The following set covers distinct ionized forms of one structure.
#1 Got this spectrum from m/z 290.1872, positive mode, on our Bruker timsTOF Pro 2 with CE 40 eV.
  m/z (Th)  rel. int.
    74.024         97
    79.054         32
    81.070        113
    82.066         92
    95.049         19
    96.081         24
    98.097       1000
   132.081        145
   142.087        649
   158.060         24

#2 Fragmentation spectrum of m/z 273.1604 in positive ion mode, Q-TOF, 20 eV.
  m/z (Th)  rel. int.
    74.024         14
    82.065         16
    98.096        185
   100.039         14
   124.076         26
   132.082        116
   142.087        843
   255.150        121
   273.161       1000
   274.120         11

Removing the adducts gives 289.1799 from 290.1872 as [M+H]+, 289.1797 from 273.1604 as [M+H-NH3]+.
Formula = C16H23N3O2
Fragments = from the [M+H]+ precursor, 142.087 C7H12NO2+; 132.081 C9H10N+; 98.097 C6H12N+; 82.066 C5H8N+; 81.070 C6H9+
Name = N-[(1R,2R)-1-amino-2,3-dihydro-1H-inden-2-yl]-4-hydroxy-4-methylpiperidine-1-carboxamide
Smiles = CC1(O)CCN(C(=O)NC2Cc3ccccc3C2N)CC1
